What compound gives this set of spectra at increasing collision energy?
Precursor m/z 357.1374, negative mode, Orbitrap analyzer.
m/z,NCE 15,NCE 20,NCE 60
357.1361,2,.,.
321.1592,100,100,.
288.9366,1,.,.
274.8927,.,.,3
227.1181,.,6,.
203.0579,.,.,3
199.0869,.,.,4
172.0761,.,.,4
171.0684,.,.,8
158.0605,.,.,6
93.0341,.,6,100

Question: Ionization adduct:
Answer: [M+Cl]-
Question: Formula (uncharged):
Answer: C20H22N2O2
Question: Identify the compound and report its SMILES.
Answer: Cc1ccc2[nH]c(CNCCCOc3ccccc3)cc(=O)c2c1
